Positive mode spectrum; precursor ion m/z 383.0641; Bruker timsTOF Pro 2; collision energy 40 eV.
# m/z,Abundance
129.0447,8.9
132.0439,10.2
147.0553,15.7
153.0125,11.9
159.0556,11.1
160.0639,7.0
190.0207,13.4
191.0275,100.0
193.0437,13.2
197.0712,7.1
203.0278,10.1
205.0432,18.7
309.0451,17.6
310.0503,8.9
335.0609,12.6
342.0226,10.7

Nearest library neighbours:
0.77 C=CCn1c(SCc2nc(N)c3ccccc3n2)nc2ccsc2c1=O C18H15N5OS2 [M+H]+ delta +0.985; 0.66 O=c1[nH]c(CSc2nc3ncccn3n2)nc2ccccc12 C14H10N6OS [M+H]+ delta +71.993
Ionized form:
[M+H]+
Which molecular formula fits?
C18H14N4O2S2
Deduce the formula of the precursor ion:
C18H15N4O2S2+
Which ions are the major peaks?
342.0226 C15H10N4O2S2+, 193.0437 C9H9N2OS+, 191.0275 C9H7N2OS+, 190.0207 C9H6N2OS+, 159.0556 C9H7N2O+, 153.0125 C6H5N2OS+, 147.0553 C8H7N2O+, 129.0447 C8H5N2+
Resolved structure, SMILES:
c12ccsc1c(=O)n(CC=C)c(SCc1nc3ccccc3c(=O)[nH]1)n2
